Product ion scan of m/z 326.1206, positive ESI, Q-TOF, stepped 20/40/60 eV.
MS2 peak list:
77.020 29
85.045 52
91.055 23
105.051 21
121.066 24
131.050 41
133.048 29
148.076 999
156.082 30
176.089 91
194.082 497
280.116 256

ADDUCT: [M+H]+
NEUTRAL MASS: 325.1126
PRECURSOR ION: C16H18F2NO4+
FRAGMENTS: 280.116 C15H16F2NO2+; 176.089 C8H12F2NO+; 156.082 C8H11FNO+; 85.045 C5H6F+
NEUTRAL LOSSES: CH2O2 (formic acid (or H2O + CO)) to 280.116
DIAGNOSTIC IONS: 91.055 = benzyl/tropylium
FORMULA: C16H17F2NO4
RDBE: 8
GROUPS: carboxylic acid; amide; benzene ring
NAME: 4-[2-(3,3-difluorocyclobutyl)acetyl]-2,3,4,5-tetrahydro-1,4-benzoxazepine-5-carboxylic acid
SMILES: O=C(O)C1c2ccccc2OCCN1C(=O)CC1CC(F)(F)C1
